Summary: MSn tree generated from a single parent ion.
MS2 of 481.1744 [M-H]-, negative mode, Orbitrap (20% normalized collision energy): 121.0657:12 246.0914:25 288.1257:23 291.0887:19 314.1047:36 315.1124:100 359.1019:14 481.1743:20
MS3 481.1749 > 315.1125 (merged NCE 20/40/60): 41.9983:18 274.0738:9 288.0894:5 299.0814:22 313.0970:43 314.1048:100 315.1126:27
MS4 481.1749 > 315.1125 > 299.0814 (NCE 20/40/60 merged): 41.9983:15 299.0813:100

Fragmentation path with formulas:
C29H25N2O5- -(C9H10O3)-> C20H15N2O2- -(CH4)-> C19H11N2O2-
Formula: C29H26N2O5
Smiles: Cc1noc(-c2ccc(-c3ccc(C4(C(=O)O)CC4)cc3)cc2)c1NC(=O)OC(C)c1ccccc1
